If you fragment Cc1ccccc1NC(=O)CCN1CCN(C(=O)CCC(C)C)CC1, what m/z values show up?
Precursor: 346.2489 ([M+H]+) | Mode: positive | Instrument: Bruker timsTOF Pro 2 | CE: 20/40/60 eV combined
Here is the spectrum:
70.066 [88] = C4H8N+
81.070 [153] = C6H9+
99.092 [774] = C5H11N2+
142.123 [72] = C8H16NO+
168.139 [48] = C10H18NO+
197.166 [999] = C11H21N2O+
248.176 [40] = C14H22N3O+
346.250 [534] = C20H32N3O2+
